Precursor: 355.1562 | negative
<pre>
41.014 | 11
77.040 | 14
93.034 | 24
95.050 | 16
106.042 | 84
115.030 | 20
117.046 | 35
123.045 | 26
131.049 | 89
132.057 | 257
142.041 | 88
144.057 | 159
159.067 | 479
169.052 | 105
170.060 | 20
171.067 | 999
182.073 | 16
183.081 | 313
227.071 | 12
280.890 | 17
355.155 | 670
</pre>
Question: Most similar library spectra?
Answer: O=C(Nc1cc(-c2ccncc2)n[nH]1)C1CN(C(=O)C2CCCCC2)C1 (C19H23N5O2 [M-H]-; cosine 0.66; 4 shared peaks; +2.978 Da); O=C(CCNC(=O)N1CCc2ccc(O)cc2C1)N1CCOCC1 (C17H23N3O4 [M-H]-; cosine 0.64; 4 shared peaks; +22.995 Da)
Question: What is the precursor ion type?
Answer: [M-H]-
Question: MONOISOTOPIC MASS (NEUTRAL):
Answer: 356.1637
Question: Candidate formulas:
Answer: C22H20N4O (-0.7 ppm), C14H30ClN2O4P (+0.9 ppm), C14H24N6O3S (+1.2 ppm), C14H22ClFN8 (-1.5 ppm), C12H26FN4O5P (+2.8 ppm); 31 CHNOPSFCl formulas within 5 ppm
Question: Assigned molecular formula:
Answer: C22H20N4O
Question: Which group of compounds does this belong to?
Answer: Benzene and substituted derivatives / Diphenylethers
Question: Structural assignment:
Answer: Nc1ccc2ncnc(NCCc3ccc(Oc4ccccc4)cc3)c2c1
Question: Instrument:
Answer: Orbitrap ID-X, MSn scans merged into one pseudo-MS2
Question: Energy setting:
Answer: stepped or merged NCE 20/30/40/60
